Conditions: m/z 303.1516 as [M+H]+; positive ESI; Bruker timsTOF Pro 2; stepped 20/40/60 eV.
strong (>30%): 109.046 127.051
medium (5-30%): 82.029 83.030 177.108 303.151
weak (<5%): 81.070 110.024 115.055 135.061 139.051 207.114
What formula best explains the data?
C17H19FN2O2
Structure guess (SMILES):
c1cc(F)ccc1C1(CNC(=O)c2cc(C)no2)CCCC1
